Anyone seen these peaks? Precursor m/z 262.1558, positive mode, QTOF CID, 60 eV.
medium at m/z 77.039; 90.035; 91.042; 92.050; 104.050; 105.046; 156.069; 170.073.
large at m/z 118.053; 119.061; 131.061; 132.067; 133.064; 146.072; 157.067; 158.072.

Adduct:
[M+H]+
MONOISOTOPIC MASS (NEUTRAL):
261.1477
Formula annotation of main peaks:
158.072 C9H8N3+, 156.069 C10H8N2+, 146.072 C8H8N3+, 131.061 C8H7N2+, 119.061 C7H7N2+, 118.053 C7H6N2+, 92.050 C6H6N+, 77.039 C6H5+
Q: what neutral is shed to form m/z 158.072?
C5H12O2
Substructure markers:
77.039 = phenyl
Based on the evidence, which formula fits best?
C14H19N3O2
Unsaturation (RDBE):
7
Which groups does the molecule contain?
methoxy, benzene ring, pyrrolidine, imidazole
Identity:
2-[(2S,4R)-4-methoxy-2-(methoxymethyl)pyrrolidin-1-yl]-1H-1,3-benzodiazole
Q: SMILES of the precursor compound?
COCC1CC(OC)CN1c1nc2ccccc2[nH]1
